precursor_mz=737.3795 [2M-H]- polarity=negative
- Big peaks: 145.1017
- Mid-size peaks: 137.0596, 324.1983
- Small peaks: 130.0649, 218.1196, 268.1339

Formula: C22H27NO4
Groups: carboxylic acid; methoxy; tertiary amine; benzene ring
Smiles: COc1cc(OC)cc(C(C(=O)O)N2CCc3ccccc3C(C)(C)C2)c1
Instrument: Bruker timsTOF Pro 2
Collision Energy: 60 eV
Ccs: 277.5
